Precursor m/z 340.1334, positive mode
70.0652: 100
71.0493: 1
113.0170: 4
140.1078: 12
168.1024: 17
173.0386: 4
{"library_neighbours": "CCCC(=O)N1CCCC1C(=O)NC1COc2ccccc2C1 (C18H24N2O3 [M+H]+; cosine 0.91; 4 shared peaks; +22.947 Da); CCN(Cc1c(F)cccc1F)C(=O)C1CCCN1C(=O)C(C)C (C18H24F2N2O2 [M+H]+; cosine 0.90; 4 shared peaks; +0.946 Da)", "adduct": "[M+H]+", "formula": "C15H21N3O4S", "smiles": "COC(=O)Cc1csc(NC(=O)C2CCCN2C(=O)C(C)C)n1", "instrument": "Bruker timsTOF Pro 2", "collision_energy": "40 eV", "ccs": "179.4"}
